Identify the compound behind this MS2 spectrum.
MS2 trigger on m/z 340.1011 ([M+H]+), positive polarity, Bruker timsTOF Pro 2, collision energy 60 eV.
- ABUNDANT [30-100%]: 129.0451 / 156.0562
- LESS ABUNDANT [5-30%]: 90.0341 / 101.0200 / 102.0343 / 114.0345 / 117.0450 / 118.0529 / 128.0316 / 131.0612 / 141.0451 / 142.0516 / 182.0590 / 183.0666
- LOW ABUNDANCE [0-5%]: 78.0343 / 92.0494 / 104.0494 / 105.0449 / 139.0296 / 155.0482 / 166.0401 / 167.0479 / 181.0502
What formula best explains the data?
C17H11F2N5O
Elucidated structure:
N#Cc1cnn(-c2cccc(C(=O)Nc3ccc(F)c(F)c3)c2)c1N
Which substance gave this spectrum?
3-(5-amino-4-cyano-1H-pyrazol-1-yl)-N-(3,4-difluorophenyl)benzamide
